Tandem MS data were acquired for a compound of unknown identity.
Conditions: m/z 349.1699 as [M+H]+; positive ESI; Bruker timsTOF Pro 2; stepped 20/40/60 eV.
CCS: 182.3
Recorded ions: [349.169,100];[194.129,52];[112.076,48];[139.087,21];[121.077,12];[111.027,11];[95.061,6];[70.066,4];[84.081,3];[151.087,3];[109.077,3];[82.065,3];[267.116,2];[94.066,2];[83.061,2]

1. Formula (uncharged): C17H24N4O2S
2. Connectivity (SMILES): Cc1cnn(CC2CN(CC(=O)NCCc3cccs3)CCO2)c1
